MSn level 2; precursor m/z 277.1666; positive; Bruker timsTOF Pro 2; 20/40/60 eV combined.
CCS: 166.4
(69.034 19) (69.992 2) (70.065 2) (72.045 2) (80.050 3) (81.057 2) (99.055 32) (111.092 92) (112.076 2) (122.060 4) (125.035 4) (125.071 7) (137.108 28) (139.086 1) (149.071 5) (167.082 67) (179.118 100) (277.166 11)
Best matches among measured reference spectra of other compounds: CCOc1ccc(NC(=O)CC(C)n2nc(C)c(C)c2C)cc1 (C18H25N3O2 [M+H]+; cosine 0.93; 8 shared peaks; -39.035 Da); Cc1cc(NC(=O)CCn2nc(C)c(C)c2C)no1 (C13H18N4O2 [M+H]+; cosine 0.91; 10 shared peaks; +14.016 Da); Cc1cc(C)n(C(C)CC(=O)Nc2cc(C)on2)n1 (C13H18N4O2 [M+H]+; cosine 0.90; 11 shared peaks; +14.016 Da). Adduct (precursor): [M+H]+. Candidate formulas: C14H20N4O2 (+2.5 ppm), C12H25N2O3P (-3.5 ppm), C9H20F4N4O (+7.2 ppm); 9 CHNOPSFCl formulas within 10 ppm. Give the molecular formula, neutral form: C14H20N4O2. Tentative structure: Cc1cc(NC(=O)CC(C)n2nc(C)c(C)c2C)no1.
